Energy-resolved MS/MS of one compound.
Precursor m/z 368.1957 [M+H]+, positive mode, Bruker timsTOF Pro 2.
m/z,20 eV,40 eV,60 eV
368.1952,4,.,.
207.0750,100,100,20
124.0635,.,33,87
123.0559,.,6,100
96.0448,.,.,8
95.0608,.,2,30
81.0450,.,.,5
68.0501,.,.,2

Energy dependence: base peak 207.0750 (C8H10F3N2O+) at low CE -> 123.0559 (C6H7N2O+) at high CE.
fragments: 207.0750 C8H10F3N2O+; 124.0635 C6H8N2O+; 123.0559 C6H7N2O+; 95.0608 C5H7N2+
formula: C19H24F3N3O
smiles: C1CC(Cc2ccccc2)CN1Cc1c(C)nn(C)c1OCC(F)(F)F
